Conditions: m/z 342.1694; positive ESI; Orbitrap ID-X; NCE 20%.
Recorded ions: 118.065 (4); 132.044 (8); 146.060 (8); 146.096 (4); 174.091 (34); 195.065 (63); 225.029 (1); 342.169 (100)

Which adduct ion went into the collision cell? [M+H]+. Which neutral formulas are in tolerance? C10H21F2N7O4 (-0.5 ppm), C20H23NO4 (-1.7 ppm), C21H24FNS (+2.3 ppm); 21 CHNOPSFCl formulas within 5 ppm. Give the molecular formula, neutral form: C20H23NO4. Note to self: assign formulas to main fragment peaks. 195.065 C10H11O4+, 174.091 C11H12NO+, 146.060 C9H8NO+. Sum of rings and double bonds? 10. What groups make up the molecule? amide; methoxy; benzene ring. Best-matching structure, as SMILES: COc1cc(C(=O)N2c3ccccc3CCC2C)cc(OC)c1OC.
